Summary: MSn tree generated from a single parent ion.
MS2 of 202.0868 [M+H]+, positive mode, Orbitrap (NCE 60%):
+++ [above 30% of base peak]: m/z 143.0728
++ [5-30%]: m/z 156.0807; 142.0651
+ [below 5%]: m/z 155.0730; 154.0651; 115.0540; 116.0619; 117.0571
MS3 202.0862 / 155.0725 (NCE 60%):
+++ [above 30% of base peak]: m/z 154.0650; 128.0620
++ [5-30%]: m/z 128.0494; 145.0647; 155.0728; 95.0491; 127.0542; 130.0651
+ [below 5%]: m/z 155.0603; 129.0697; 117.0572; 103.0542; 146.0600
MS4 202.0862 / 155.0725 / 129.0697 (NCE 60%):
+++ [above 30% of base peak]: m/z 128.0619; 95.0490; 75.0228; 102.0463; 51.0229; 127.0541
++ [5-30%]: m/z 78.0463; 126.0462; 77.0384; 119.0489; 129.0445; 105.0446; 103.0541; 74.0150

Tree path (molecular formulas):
C12H12NO2+, minus CH3O2 gives C11H9N+, minus CN gives C10H9+
FORMULA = C12H11NO2
SMILES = O=C(O)CCc1ccnc2ccccc12
NAME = 4-quinolinepropanoic acid
